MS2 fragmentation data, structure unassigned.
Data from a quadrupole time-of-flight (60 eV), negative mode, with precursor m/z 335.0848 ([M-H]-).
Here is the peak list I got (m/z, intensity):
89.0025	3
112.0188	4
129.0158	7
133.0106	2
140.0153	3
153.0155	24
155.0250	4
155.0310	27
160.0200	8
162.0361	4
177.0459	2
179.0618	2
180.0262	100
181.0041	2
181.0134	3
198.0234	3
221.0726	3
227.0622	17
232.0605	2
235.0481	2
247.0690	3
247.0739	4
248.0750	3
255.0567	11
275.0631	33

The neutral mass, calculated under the [M-H]- assumption, is 335.0848 + 1.0073 = 336.0921 Da.
Of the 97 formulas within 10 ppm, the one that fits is C16H14F2N2O4 (-0.3 ppm, RDBE 10).
My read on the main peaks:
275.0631 C14H9F2N2O2-, loss of acetic acid (C2H4O2)
255.0567 C14H8FN2O2-, loss of C2H5FO2
247.0690 C13H9F2N2O-, loss of C3H4O3
227.0622 C13H8FN2O-, loss of C3H5FO3
155.0310 C8H5F2O-, loss of C8H8N2O3
155.0250 C9H3N2O-, loss of C7H10F2O3
153.0155 C8H3F2O-, loss of C8H10N2O3
129.0158 C6H3F2O-, loss of C10H10N2O3
Cleavage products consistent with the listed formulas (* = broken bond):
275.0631 *Cc1c(C)nc(C=Cc2cc(F)c(O)c(F)c2)[nH]c1=O
247.0690 *c1c(F)cc(C=Cc2nc(C)c(*)c(=O)[nH]2)cc1F
155.0310 *C=Cc1cc(F)c(O)c(F)c1
153.0155 *C=Cc1cc(F)c(O)c(F)c1
The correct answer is 3-{2-[2-(3,5-difluoro-4-hydroxyphenyl)ethenyl]-4-methyl-6-oxo-1,6-dihydropyrimidin-5-yl}propanoic acid, C16H14F2N2O4, SMILES Cc1nc(C=Cc2cc(F)c(O)c(F)c2)[nH]c(=O)c1CCC(=O)O.
Caveat: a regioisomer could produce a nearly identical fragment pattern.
